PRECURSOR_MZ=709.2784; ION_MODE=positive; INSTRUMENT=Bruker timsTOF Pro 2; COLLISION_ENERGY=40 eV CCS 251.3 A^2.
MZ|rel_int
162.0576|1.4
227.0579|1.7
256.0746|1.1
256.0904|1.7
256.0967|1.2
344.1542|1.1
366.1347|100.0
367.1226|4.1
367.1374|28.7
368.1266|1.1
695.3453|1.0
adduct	[2M+Na]+
neutral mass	343.1445
formula	C17H18FN5O2
smiles	CC1(c2nnc(-c3ccccc3F)o2)CN(C(=O)NCCCC#N)C1
